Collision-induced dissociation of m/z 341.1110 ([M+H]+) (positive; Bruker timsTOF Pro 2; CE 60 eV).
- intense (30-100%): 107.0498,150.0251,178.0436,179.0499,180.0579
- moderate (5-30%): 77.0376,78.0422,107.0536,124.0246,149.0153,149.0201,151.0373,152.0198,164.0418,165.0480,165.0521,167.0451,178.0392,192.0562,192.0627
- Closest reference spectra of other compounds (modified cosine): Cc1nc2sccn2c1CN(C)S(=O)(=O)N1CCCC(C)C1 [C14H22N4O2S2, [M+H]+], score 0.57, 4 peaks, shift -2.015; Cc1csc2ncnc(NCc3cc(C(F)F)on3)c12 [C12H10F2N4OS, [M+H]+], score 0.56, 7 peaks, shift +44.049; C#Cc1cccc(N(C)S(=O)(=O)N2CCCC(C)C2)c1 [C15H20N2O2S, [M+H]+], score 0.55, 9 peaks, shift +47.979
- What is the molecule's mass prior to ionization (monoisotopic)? 340.1028
- Which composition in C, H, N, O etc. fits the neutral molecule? C14H20N4O2S2
- Label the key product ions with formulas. 180.0579 C8H10N3S+, 149.0153 C7H5N2S+
- Detected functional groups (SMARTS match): sulfone, tertiary amine, piperazine, thiophene, pyrimidine
- Top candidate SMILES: N1(c2ncnc3scc(C)c23)CCN(CCS(C)(=O)=O)CC1
